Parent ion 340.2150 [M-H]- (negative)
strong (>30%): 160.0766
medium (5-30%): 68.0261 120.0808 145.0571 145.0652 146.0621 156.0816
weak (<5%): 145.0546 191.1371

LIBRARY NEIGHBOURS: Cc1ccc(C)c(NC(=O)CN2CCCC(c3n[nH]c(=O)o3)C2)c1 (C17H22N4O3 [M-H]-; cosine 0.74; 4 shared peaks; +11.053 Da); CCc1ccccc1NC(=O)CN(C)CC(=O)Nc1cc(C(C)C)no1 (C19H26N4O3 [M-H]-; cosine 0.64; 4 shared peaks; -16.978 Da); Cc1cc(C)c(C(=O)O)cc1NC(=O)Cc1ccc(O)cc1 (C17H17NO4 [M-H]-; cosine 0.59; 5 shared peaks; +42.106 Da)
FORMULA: C19H27N5O
PRECURSOR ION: C19H26N5O-
RDBE: 9
SMILES: Cc1cccc(C)c1NC(=O)C(C)N1CCC(Cn2ccnn2)CC1
INSTRUMENT: Bruker timsTOF Pro 2
COLLISION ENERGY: 60 eV
CCS: 185.1
